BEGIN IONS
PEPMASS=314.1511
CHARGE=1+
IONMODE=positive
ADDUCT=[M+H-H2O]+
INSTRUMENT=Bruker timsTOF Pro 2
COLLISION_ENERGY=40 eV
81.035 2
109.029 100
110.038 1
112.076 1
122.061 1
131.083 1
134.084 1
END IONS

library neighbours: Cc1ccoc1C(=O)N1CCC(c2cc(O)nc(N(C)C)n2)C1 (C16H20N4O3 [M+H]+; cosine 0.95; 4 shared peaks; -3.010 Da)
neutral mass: 331.1532
formula: C17H21N3O4
smiles: n1oc(CC2(O)CCCN(C(=O)c3coc(C)c3)C2)nc1C1CC1
